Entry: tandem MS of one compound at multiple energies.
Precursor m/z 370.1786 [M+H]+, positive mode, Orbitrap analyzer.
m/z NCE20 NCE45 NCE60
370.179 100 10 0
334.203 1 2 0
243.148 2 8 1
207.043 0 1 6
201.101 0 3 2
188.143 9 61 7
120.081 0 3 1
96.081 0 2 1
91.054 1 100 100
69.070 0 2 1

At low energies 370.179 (C20H25ClN5+) dominates the spectrum; 91.054 (C7H7+) does so at high energies.
Product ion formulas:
188.143 C13H18N+, 91.054 C7H7+
Best-fit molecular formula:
C20H24ClN5
Identify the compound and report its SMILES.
CC1CCN(Cc2ccccc2)CC1N(C)c1nc(Cl)nc2[nH]ccc12
Compound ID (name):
N-((3S,4S)-1-benzyl-4-methylpiperidin-3-yl)-2-chloro-N-methyl-7H-pyrrolo[2,3-d]pyrimidin-4-amine
